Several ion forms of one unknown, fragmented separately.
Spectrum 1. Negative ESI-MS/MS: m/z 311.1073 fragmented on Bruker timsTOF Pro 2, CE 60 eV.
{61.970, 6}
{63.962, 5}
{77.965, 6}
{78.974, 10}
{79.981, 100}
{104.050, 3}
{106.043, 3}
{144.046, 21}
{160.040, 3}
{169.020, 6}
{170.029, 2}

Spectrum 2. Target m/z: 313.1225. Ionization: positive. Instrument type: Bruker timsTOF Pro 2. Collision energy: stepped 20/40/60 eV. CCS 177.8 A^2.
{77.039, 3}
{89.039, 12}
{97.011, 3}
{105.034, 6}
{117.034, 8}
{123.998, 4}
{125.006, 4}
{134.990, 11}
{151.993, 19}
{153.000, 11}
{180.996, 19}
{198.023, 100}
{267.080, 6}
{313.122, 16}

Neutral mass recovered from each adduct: 312.1146 from 311.1073 as [M-H]-; 312.1152 from 313.1225 as [M+H]+.
1. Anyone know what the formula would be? C14H20N2O4S
2. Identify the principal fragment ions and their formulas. from the [M+H]+ precursor, 198.023 C8H8NO3S+; 180.996 C8H5O3S+; 151.993 C7H4O2S+; 134.990 C7H3OS+; 89.039 C7H5+
3. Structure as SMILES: CCOC1CC(NC(=O)c2cc(C)ccc2S(N)(=O)=O)C1
